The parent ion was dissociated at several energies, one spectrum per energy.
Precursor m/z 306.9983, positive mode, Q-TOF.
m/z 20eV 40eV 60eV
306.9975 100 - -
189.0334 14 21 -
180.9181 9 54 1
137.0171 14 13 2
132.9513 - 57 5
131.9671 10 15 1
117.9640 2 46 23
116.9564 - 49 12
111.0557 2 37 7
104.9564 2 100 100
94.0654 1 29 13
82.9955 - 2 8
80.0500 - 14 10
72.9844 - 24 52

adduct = [M+H]+
fragments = 189.0334 C6H9N2O3S+, 180.9181 C4H2ClO2S2+, 117.9640 C4H3ClS+, 116.9564 C4H2ClS+, 111.0557 C5H7N2O+, 94.0654 C6H8N+, 80.0500 C5H6N+
formula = C10H11ClN2O3S2
smiles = c1(Cl)ccc(S(=O)(=O)Nc2cc(C(C)C)on2)s1
